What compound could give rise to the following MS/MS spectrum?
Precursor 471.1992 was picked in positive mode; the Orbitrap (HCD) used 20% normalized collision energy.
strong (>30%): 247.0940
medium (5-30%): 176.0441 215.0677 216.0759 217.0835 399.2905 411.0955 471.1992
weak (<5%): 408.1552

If [M+Na]+ is correct, the neutral compound is 471.1992 - 22.9892 = 448.2100 Da.
There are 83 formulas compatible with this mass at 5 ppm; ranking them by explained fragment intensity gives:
C19H29N8O3P -0.1 ppm, 89%
C24H32O8 +0.6 ppm, 89%
C21H33FO9 -2.0 ppm, 89%
Result: C24H32O8 (+0.6 ppm, RDBE 9). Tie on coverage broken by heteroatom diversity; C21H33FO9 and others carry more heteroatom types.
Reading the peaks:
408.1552 C22H25NaO6+, loss of C2H7O2
247.0940 C12H16NaO4+, loss of C12H16O4
217.0835 C11H14NaO3+, loss of C13H18O5
216.0759 C11H13NaO3+, loss of C13H19O5
215.0677 C11H12NaO3+, loss of C13H20O5
176.0441 C8H9NaO3+, loss of C16H23O5
This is Asatone (C24H32O8): C=CCC12C=C(OC)C(=O)C(OC)(OC)C1C1C(CC=C)=CC2(OC)C(=O)C1(OC)OC
Structural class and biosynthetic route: Shikimates and Phenylpropanoids / Lignans / Neolignans
The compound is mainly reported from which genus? Asarum
